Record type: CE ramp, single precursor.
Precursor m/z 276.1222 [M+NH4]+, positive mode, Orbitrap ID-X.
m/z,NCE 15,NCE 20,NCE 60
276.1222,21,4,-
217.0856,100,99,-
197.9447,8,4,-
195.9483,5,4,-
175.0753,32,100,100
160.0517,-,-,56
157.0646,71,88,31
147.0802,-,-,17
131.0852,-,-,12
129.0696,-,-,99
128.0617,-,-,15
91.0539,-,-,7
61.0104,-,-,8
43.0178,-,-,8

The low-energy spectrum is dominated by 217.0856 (C13H13O3+), the high-energy spectrum by 175.0753 (C11H11O2+).
Interpreted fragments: 217.0856 C13H13O3+, 175.0753 C11H11O2+, 157.0646 C11H9O+, 147.0802 C10H11O+, 131.0852 C10H11+, 129.0696 C10H9+, 128.0617 C10H8+. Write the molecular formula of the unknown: C15H14O4. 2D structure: CC(=O)Oc1cc(C)c(OC(C)=O)c2ccccc12. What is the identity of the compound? Acetomenaphthone.
